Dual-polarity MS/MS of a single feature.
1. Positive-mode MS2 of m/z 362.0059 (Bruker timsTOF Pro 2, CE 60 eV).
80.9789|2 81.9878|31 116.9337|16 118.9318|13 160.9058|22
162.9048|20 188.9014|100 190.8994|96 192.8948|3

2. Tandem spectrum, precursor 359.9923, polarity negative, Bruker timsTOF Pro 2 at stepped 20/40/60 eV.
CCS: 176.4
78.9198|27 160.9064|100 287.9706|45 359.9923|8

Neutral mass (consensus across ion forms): 360.9986 from 362.0059 as [M+H]+, 360.9996 from 359.9923 as [M-H]-
Best-fit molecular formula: C13H16BrNO4S. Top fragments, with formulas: from the [M+H]+ precursor, 188.9014 C5H2BrOS+; 160.9058 C4H2BrS+; 81.9878 C4H2S+. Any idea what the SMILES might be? C(CN(CC1CCCO1)C(=O)c1cc(Br)cs1)C(=O)O.
